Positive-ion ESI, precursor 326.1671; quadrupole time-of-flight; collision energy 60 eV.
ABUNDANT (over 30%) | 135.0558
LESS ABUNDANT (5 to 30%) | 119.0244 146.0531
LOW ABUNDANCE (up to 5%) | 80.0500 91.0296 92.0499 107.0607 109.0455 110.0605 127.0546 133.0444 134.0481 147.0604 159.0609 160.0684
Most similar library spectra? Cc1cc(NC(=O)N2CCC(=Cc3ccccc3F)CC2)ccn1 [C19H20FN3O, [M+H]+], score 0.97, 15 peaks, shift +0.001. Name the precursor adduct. [M+H]+. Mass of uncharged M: 325.1590. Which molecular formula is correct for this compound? C19H20FN3O. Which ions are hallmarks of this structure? 109.0455 = fluorobenzyl. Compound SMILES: Cc1cc(NC(=O)N2CCC(=Cc3cccc(F)c3)CC2)ccn1. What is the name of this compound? 4-[(3-fluorophenyl)methylidene]-N-(2-methylpyridin-4-yl)piperidine-1-carboxamide.
